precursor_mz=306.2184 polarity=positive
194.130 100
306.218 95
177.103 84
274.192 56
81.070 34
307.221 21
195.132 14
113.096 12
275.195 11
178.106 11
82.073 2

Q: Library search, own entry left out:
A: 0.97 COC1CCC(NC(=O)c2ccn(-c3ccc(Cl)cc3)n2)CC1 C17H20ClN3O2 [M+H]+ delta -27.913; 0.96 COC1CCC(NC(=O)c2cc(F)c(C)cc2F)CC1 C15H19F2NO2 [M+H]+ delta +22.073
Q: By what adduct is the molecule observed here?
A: [M+H]+
Q: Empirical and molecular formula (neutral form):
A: C17H27N3O2
Q: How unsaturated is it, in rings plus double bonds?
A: 6
Q: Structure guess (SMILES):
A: C1CCCCC1c1cc(C(=O)NC2CCC(OC)CC2)[nH]n1
Q: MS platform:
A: Bruker timsTOF Pro 2
Q: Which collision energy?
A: 20 eV
Q: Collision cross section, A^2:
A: 184.4
